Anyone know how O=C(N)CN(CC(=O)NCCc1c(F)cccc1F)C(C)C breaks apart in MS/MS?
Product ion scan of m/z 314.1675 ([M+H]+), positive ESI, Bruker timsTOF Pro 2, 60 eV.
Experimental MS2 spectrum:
# over 30%
141.0516 [C8H7F2+] / 121.0450 [C8H6F+]
# 5 to 30%
101.0388 [C8H5+] / 170.0777 [C9H10F2N+]
# up to 5%
75.0231 [C6H3+] / 123.0270 / 129.0452
